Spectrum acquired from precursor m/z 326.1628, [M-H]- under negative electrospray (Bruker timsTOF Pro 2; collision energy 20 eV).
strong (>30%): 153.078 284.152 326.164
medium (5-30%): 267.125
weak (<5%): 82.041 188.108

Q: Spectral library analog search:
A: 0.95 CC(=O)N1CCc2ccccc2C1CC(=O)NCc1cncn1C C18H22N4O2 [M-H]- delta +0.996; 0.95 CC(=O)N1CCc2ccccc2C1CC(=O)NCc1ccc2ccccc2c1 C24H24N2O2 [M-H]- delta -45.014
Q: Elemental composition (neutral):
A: C17H21N5O2
Q: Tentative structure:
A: N(Cc1cnnn1C)C(=O)CC1c2ccccc2CCN1C(C)=O
Q: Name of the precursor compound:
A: 2-(2-acetyl-1,2,3,4-tetrahydroisoquinolin-1-yl)-N-[(1-methyl-1H-1,2,3-triazol-5-yl)methyl]acetamide
